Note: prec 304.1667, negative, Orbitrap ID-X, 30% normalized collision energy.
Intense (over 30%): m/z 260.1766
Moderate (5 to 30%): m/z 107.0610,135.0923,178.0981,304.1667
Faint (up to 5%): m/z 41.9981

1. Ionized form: [M-H]-
2. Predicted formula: C16H23N3O3
3. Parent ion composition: C16H22N3O3-
4. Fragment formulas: 260.1766 C15H22N3O-; 178.0981 C9H12N3O-; 107.0610 C6H7N2-
5. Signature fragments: 41.9981 = cyanate
6. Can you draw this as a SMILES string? n1(CC)cc(C(=O)N2CCCCC2CC(=O)O)c(C2CC2)n1
